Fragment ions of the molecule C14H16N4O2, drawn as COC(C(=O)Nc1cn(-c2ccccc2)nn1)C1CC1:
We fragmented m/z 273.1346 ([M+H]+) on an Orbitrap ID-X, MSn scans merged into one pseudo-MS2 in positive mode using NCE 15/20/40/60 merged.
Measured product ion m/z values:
abundant (30-100%): 187.0614, 241.1086
less abundant (5-30%): 53.0385
